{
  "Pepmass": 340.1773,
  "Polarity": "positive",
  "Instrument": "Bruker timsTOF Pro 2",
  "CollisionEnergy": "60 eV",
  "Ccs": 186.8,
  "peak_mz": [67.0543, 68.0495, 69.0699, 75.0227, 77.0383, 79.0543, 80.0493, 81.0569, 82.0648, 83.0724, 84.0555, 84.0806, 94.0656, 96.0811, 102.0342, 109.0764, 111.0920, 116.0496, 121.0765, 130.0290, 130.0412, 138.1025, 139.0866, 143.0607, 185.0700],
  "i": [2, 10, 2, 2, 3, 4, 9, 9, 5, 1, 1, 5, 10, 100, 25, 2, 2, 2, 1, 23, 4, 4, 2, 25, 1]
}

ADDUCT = [M+H]+
FORMULA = C18H21N5O2
SMILES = c1(C)nc(CN2CCCC(N(C)C(=O)c3ccc(C#N)cc3)C2)no1
